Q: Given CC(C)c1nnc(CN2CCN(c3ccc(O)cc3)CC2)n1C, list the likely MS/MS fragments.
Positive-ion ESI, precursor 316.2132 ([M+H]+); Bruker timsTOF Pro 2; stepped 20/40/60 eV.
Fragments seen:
70.067 3 C4H8N+
93.034 3 C6H5O+
120.045 15 C7H6NO+
148.076 19 C9H10NO+
176.095 8
191.119 100 C11H15N2O+
316.214 35 C17H26N5O+
CCS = 178.3
